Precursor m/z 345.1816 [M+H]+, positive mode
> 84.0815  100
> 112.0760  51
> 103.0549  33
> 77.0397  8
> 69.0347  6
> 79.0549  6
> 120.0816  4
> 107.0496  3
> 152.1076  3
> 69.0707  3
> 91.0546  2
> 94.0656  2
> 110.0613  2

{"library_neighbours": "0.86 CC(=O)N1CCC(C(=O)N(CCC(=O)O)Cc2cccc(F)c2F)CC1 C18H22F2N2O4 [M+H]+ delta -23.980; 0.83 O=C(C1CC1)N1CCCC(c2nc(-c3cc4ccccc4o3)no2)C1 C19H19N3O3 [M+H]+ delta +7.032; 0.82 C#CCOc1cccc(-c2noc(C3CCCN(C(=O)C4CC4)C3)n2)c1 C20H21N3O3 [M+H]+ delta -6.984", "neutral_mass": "344.1736", "formula": "C19H24N2O4", "precursor_ion": "C19H25N2O4+", "smiles": "O=C(NCC(C(=O)O)c1ccccc1)C1CCCN(C(=O)C2CC2)C1", "name": "3-[(1-cyclopropanecarbonylpiperidin-3-yl)formamido]-2-phenylpropanoic acid", "instrument": "Bruker timsTOF Pro 2", "collision_energy": "60 eV", "ccs": "181.3"}
